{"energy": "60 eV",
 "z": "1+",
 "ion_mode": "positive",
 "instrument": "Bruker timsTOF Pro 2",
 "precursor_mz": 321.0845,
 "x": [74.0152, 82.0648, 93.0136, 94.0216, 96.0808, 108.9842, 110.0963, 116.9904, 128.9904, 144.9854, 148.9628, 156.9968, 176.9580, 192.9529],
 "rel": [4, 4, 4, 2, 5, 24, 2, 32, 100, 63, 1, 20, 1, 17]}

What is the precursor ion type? [M+H]+
How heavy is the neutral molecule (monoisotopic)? 320.0762
Elemental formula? C13H18ClFN2O2S
Connectivity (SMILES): CC(N)C1CCCN(S(=O)(=O)c2ccc(Cl)cc2F)C1
Compound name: 1-[1-(4-chloro-2-fluorobenzenesulfonyl)piperidin-3-yl]ethan-1-amine
